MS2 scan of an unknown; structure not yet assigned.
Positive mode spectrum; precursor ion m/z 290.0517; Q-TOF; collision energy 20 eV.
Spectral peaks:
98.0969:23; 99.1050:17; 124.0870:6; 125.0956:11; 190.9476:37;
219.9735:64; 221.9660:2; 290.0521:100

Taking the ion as [M+H]+, the neutral mass is 290.0517 - 1.0073 = 289.0444 Da.
Formula: C11H15NO4S2, +0.6 ppm, RDBE 5 (one of 47 candidates at 10 ppm).
Identify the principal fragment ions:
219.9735 C6H6NO4S2+, loss of C5H10
190.9476 C5H3O4S2+, loss of C6H13N
99.1050 C6H13N+, loss of C5H3O4S2
98.0969 C6H12N+, loss of C5H4O4S2
Pieces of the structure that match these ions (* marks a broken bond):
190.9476 *S(=O)(=O)c1csc(C(=O)O)c1
99.1050 *N1CCC(C)(C)C1
98.0969 *N1CCC(C)(C)C1
Here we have 4-[(3,3-dimethylpyrrolidin-1-yl)sulfonyl]thiophene-2-carboxylic acid, C11H15NO4S2, whose SMILES is s1cc(S(=O)(=O)N2CCC(C)(C)C2)cc1C(=O)O.
